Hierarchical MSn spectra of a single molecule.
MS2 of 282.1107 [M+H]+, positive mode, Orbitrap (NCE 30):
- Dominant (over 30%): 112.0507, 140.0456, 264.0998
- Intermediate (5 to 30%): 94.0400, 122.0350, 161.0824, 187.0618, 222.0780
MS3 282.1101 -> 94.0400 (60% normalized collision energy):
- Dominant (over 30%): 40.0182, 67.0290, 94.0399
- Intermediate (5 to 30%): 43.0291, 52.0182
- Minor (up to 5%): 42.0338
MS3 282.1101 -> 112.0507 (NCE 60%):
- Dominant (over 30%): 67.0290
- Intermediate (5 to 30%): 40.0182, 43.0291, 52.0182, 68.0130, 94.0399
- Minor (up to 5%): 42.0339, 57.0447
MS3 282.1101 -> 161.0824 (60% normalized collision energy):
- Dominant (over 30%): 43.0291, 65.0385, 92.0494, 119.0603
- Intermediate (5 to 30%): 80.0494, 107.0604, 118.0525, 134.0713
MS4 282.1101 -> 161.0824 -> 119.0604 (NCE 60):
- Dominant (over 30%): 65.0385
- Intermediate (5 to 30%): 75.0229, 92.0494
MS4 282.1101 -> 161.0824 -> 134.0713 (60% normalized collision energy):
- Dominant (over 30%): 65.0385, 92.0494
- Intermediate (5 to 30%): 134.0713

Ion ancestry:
C13H12N7O+ -(C9H8N4O)-> C4H4N3+
C13H12N7O+ -(C5H3N3O)-> C8H9N4+ -(CH2N2)-> C7H7N2+
C13H12N7O+ -(C5H3N3O)-> C8H9N4+ -(CHN)-> C7H8N3+
Which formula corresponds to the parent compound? C13H11N7O. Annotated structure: Nc1nccnc1C(=O)Nc1ccccc1-c1ncn[nH]1.
